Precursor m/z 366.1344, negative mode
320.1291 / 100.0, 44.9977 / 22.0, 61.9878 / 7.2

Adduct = [M+HCOO]-
Formula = C20H19NO3
Fragments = 320.1291 C20H18NO3-
Class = Organic oxygen compounds / Organooxygen compounds
Smiles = Cc1c(C(=O)c2ccccc2)oc2cc(NC(=O)C(C)C)ccc12
Instrument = Orbitrap ID-X
Collision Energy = NCE 15%
